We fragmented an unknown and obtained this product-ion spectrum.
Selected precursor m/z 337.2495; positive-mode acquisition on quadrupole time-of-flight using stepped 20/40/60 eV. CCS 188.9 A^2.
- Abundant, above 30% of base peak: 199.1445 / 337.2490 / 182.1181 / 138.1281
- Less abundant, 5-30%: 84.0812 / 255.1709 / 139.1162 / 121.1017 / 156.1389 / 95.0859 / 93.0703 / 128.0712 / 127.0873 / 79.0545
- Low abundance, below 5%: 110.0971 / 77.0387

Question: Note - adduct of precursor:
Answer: [M+H]+
Question: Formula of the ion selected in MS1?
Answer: C19H33N2O3+
Question: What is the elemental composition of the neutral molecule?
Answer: C19H32N2O3
Question: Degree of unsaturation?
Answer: 5
Question: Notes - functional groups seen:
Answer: urea; piperidine
Question: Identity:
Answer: 4-cyclobutoxy-N-{6-oxaspiro[4.5]decan-9-yl}piperidine-1-carboxamide
Question: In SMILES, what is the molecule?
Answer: O=C(NC1CCOC2(CCCC2)C1)N1CCC(OC2CCC2)CC1
